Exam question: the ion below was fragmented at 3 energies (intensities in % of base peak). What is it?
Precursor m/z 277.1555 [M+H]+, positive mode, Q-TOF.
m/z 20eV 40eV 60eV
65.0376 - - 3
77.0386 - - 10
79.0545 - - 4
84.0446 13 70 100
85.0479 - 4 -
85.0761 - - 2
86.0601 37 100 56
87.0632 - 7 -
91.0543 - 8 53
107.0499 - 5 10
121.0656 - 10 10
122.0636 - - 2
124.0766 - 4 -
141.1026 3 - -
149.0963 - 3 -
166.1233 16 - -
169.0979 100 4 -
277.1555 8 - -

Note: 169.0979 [C8H13N2O2+] is the top peak at low CE, replaced by 84.0446 [C4H6NO+] once the energy is high.
Q: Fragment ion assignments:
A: 169.0979 C8H13N2O2+, 166.1233 C10H16NO+, 107.0499 C7H7O+, 91.0543 C7H7+, 86.0601 C4H8NO+, 84.0446 C4H6NO+
Q: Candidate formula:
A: C15H20N2O3
Q: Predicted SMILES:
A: Cc1ccccc1OCC(C)NC(=O)C1CCC(=O)N1
Q: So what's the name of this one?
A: N-[1-(2-methylphenoxy)propan-2-yl]-5-oxopyrrolidine-2-carboxamide
